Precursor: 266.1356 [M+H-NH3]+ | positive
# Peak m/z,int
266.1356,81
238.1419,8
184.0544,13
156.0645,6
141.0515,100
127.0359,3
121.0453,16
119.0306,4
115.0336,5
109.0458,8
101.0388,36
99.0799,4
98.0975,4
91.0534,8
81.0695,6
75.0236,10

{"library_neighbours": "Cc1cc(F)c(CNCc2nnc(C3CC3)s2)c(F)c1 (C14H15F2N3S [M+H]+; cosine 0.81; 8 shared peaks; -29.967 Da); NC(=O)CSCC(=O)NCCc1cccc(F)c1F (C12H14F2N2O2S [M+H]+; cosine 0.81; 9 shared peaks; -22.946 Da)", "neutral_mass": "282.1544", "candidate_formulas": "C15H20F2N2O (+1.8 ppm), C9H22N4O6 (+3.3 ppm), C14H25ClF2O (-4.7 ppm), C11H27N2O2PS (+6.3 ppm); 16 CHNOPSFCl formulas within 10 ppm", "formula": "C15H20F2N2O", "rdbe": "6", "smiles": "NC(=O)C1CCCCC1NCCc1ccc(F)c(F)c1", "name": "2-{[2-(3,4-difluorophenyl)ethyl]amino}cyclohexane-1-carboxamide", "instrument": "Bruker timsTOF Pro 2", "collision_energy": "stepped 20/40/60 eV", "ccs": "157.1"}
